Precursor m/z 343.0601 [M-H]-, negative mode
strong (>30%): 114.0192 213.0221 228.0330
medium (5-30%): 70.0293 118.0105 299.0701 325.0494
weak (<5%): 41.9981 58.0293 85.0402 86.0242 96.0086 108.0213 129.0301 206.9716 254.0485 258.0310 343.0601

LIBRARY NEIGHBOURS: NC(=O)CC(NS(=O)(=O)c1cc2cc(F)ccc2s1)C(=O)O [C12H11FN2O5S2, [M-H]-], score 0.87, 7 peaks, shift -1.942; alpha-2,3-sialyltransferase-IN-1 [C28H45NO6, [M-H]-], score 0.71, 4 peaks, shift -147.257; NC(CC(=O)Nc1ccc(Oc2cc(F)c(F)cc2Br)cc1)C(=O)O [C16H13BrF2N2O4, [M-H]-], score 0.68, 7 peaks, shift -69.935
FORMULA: C13H16N2O7S
FRAGMENTS: 299.0701 C12H15N2O5S-, 228.0330 C9H10NO4S-, 213.0221 C9H9O4S-, 114.0192 C4H4NO3-, 70.0293 C3H4NO-
DIAGNOSTIC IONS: 41.9981 = cyanate
GROUPS: carboxylic acid; amide; sulfonamide; benzene ring
SMILES: NC(=O)CC(NS(=O)(=O)c1ccc2c(c1)OCCCO2)C(=O)O
INSTRUMENT: Orbitrap ID-X
COLLISION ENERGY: 30% (normalized)
